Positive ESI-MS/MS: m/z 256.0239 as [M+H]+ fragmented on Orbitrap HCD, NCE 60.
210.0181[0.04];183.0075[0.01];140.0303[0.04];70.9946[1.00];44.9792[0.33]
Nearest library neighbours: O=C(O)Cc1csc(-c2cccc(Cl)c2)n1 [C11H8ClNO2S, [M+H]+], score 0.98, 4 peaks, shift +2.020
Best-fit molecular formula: C11H7F2NO2S
Predicted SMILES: O=C(O)Cc1csc(-c2ccc(F)c(F)c2)n1
